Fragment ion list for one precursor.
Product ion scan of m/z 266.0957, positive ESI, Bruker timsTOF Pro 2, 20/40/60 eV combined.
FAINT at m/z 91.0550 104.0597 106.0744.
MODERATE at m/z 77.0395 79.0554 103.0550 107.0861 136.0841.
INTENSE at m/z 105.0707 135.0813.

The [M+H]+ assignment implies a neutral mass of 266.0957 - 1.0073 = 265.0884 Da.
24 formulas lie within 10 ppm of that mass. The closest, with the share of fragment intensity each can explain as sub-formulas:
C12H15N3O2S -0.3 ppm, 98%
C9H13F2N3O4 +3.8 ppm, 100%
C9H16FN3O3S -4.6 ppm, 100%
C14H16ClNO2 +5.5 ppm, 95%
C12H12FN3O3 +8.1 ppm, 100%
No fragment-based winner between C12H15N3O2S and C9H13F2N3O4; C12H15N3O2S is assigned (-0.3 ppm, RDBE 7).
Proposed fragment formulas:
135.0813 C9H11O+, loss of C3H5N3OS
107.0861 C8H11+, loss of C4H5N3O2S
105.0707 C8H9+, loss of C4H7N3O2S
103.0550 C8H7+, loss of C4H9N3O2S
79.0554 C6H7+, loss of C6H9N3O2S
77.0395 C6H5+, loss of C6H11N3O2S; phenyl
Which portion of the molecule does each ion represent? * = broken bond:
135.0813 *Cc1cc(C)ccc1OC
107.0861 *Cc1cc(C)ccc1*
105.0707 *Cc1cc(C)ccc1*
103.0550 *Cc1cc(C)ccc1*
Record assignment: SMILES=COc1ccc(C)cc1Cn1cnnc1S(C)=O; formula=C12H15N3O2S
